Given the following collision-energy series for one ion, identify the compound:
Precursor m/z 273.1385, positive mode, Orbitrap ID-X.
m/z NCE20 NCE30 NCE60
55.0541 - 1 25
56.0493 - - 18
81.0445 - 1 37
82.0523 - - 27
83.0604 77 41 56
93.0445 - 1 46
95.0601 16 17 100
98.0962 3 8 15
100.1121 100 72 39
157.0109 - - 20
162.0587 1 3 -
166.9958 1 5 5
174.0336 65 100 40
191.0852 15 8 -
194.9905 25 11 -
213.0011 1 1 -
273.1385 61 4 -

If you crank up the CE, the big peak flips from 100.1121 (C6H14N+) to 95.0601 (C5H7N2+).
{"adduct": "[M+H]+", "formula": "C11H20N4O2S", "smiles": "Cc1[nH]ncc1CNS(=O)(=O)N1CCCCC1C"}
